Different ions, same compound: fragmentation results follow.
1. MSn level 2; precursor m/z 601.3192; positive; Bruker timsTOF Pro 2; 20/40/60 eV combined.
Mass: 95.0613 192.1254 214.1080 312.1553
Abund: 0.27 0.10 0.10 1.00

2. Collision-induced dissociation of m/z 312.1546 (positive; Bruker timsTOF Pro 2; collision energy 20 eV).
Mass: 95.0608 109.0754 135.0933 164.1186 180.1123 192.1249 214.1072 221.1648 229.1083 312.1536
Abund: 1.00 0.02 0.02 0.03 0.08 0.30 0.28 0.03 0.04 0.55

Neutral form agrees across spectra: 289.1650 from 601.3192 as [2M+Na]+, 289.1654 from 312.1546 as [M+Na]+.
1. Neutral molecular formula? C13H19N7O
2. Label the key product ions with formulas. from the [2M+Na]+ precursor, 312.1553 C13H19N7NaO+, 192.1254 C9H14N5+, 95.0613 C5H7N2+
3. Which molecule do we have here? 1-cyclopropyl-5-{[2-(5-ethyl-1,2,4-oxadiazol-3-yl)pyrrolidin-1-yl]methyl}-1H-1,2,3,4-tetrazole
4. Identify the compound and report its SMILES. CCc1nc(C2CCCN2Cc2nnnn2C2CC2)no1
